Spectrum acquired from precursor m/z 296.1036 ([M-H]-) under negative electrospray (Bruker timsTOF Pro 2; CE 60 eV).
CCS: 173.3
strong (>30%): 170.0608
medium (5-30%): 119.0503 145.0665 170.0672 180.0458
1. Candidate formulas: C16H15N3O3 (-1.6 ppm), C11H15F4N3O2 (+2.8 ppm), C9H12FN9O2 (+3.6 ppm), C9H15N9OS (-3.9 ppm), C12H19N5S2 (+9.0 ppm); 31 CHNOPSFCl formulas within 10 ppm
2. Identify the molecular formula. C16H15N3O3
3. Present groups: amide; benzene ring; pyrimidine
4. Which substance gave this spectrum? 2-[2-(2,3-dihydro-1-benzofuran-5-yl)ethenyl]-N-methyl-6-oxo-1,6-dihydropyrimidine-5-carboxamide
5. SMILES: c1(C(=O)NC)cnc(C=Cc2ccc3c(c2)CCO3)[nH]c1=O
